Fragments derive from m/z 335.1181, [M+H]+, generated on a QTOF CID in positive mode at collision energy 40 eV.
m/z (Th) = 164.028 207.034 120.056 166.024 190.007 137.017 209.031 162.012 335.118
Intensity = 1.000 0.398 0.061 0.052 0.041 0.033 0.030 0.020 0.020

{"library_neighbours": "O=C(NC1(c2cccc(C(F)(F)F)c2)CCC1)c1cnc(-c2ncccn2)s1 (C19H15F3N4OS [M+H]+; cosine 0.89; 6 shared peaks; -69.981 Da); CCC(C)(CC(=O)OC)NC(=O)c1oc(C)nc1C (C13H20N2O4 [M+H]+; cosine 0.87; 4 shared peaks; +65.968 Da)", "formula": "C15H18N4O3S", "fragments": "207.034 C8H7N4OS+; 190.007 C8H4N3OS+; 164.028 C7H6N3S+; 137.017 C6H5N2S+", "smiles": "COCC1(NC(=O)c2cnc(-c3ncccn3)s2)CCOCC1"}
